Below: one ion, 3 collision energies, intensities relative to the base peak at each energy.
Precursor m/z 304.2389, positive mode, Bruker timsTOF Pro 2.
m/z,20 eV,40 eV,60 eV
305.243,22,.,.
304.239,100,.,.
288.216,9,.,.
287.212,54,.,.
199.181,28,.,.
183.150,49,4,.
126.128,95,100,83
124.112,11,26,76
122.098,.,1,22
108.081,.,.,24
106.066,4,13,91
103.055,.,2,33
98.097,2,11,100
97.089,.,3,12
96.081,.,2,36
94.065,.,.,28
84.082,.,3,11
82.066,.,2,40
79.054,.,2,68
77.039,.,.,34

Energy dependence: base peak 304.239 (C18H30N3O+) at low CE -> 98.097 (C6H12N+) at high CE.
{"adduct": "[M+H]+", "formula": "C18H29N3O", "smiles": "CCN1CCC(N(C)C(=O)CC(N)c2ccccc2)C(C)C1", "name": "3-amino-N-(1-ethyl-3-methylpiperidin-4-yl)-N-methyl-3-phenylpropanamide"}
